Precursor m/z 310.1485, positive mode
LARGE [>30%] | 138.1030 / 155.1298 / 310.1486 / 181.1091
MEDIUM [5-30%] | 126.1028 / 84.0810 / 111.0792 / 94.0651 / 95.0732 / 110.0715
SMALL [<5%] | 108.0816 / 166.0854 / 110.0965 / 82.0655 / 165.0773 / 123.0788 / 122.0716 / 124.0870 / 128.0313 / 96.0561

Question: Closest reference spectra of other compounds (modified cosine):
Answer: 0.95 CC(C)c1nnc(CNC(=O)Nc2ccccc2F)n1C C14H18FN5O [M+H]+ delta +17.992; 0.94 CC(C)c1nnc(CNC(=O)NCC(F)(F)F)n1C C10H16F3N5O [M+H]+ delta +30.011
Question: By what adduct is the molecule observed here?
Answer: [M+H]+
Question: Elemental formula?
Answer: C14H17F2N5O
Question: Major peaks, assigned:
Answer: 181.1091 C8H13N4O+, 155.1298 C7H15N4+, 138.1030 C7H12N3+, 126.1028 C6H12N3+, 110.0715 C5H8N3+
Question: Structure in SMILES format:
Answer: CC(C)c1nnc(CNC(=O)Nc2cc(F)cc(F)c2)n1C
Question: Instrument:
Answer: Bruker timsTOF Pro 2
Question: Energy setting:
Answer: 20/40/60 eV combined
Question: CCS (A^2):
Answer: 175.5
